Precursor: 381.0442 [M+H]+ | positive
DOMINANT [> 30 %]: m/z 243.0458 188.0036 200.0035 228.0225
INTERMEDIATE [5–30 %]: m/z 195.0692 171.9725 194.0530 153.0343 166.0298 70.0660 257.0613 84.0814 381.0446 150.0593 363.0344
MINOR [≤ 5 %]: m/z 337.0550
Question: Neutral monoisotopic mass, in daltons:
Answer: 380.0364
Question: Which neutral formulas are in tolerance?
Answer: C14H18Cl2N2O4S (+1.3 ppm), C20H13ClN2O2S (-4.5 ppm), C11H15ClFN6O2PS (-4.8 ppm); 202 CHNOPSFCl formulas within 10 ppm
Question: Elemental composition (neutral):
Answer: C14H18Cl2N2O4S
Question: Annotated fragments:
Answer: 363.0344 C14H17Cl2N2O3S+, 337.0550 C13H19Cl2N2O2S+, 200.0035 C9H8Cl2N+, 188.0036 C8H8Cl2N+, 171.9725 C7H4Cl2N+, 150.0593 C5H12NO2S+, 84.0814 C5H10N+, 70.0660 C4H8N+
Question: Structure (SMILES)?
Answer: O=C(O)CS(=O)(=O)CCN1CCN(c2cc(Cl)ccc2Cl)CC1
Question: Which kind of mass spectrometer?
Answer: Bruker timsTOF Pro 2
Question: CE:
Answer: 40 eV
Question: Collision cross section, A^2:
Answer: 186.3
